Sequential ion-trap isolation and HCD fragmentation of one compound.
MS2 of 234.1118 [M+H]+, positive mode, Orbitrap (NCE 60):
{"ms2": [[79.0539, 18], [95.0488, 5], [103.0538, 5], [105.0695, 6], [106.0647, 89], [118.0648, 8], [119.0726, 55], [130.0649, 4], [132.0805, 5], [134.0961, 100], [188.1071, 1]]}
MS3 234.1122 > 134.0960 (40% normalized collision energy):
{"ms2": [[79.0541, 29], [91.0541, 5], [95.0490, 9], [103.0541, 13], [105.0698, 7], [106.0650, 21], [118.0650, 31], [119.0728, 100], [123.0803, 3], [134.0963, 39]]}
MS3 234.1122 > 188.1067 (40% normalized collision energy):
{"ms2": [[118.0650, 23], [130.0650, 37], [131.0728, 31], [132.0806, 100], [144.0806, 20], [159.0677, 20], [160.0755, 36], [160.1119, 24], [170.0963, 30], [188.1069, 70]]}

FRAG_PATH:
C13H16NO3+ -(C4H4O3)-> C9H12N+
C13H16NO3+ -(CH2O2)-> C12H14NO+
1. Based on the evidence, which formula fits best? C13H15NO3
2. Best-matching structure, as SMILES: CCc1ccccc1N1CC(C(=O)O)CC1=O
